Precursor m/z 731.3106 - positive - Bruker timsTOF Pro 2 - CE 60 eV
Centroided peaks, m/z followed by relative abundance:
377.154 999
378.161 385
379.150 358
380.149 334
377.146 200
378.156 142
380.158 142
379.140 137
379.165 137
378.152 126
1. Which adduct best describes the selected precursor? [2M+Na]+
2. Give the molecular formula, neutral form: C17H24ClFN4O
3. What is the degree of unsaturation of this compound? 7
